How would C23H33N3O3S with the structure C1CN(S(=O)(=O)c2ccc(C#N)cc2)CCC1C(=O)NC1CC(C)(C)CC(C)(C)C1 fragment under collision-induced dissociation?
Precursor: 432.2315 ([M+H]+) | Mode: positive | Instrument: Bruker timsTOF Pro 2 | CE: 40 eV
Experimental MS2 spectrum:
# W (below 5%)
102.035 97.102 156.175 82.066
# M (5-30%)
83.086 165.996 277.065
# S (above 30% of base peak)
249.070 195.023
CCS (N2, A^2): 212.5
